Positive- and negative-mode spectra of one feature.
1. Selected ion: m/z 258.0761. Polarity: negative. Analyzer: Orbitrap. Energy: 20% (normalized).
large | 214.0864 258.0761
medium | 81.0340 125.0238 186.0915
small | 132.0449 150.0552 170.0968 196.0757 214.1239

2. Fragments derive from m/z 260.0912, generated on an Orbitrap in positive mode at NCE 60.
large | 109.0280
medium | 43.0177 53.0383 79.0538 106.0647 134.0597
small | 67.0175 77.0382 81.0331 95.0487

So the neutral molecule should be 259.0834 from 258.0761 as [M-H]-; 259.0839 from 260.0912 as [M+H]+.
Formula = C14H13NO4
Fragments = from the [M+H]+ precursor, 134.0597 C8H8NO+; 109.0280 C6H5O2+; 106.0647 C7H8N+; 79.0538 C6H7+; 53.0383 C4H5+
Smiles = O=C(O)c1cccc(C)c1NC(=O)c1ccoc1C
